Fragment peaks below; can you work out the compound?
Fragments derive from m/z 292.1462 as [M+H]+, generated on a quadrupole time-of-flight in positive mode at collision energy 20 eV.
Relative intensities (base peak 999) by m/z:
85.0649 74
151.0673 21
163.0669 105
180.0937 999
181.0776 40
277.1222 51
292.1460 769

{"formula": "C15H18FN3O2", "smiles": "Cc1c(F)cccc1NCc1noc(C2CCOCC2)n1"}
